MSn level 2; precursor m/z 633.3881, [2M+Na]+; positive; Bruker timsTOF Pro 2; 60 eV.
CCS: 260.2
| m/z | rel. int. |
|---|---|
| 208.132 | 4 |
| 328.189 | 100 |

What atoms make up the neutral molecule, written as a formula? C18H27NO3
Interpreted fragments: 328.189 C18H27NNaO3+; 208.132 C10H19NNaO2+
Structure, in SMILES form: CC(C)(NC(=O)C1CCc2cc(C)ccc2O1)C(C)(C)CO
Assigned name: N-(4-hydroxy-2,3,3-trimethylbutan-2-yl)-6-methyl-3,4-dihydro-2H-1-benzopyran-2-carboxamide
